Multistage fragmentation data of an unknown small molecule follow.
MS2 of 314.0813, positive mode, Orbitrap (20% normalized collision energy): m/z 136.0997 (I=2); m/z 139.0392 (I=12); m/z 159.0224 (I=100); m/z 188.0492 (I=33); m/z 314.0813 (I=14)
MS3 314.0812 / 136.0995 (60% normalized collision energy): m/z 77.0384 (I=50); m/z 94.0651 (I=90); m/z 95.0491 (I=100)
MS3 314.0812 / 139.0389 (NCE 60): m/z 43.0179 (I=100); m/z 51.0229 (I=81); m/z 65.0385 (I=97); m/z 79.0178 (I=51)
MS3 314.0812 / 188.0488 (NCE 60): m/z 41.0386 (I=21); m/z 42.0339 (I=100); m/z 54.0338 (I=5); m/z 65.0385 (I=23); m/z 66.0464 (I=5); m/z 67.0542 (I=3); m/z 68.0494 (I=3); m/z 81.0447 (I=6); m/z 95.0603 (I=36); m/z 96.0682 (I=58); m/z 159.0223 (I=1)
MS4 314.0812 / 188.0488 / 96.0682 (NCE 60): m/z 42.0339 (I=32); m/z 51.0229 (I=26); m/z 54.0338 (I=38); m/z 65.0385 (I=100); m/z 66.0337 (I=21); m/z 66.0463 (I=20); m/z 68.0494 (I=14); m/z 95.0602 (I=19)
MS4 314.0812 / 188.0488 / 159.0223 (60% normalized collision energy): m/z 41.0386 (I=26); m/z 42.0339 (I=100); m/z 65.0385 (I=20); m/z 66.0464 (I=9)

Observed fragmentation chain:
C12H16N3O5S+, minus C5H9N3O2S gives C7H7O3+
C12H16N3O5S+, minus C6H6O3 gives C6H10N3O2S+, minus CH2NO2S gives C5H8N2+
C12H16N3O5S+, minus C6H6O3 gives C6H10N3O2S+, minus CH3N gives C5H7N2O2S+
By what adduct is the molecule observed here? [M+H]+
Assigned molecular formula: C12H15N3O5S
Report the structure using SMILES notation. Cc1n[nH]c(C)c1S(=O)(=O)NCc1cc(C(=O)O)c(C)o1
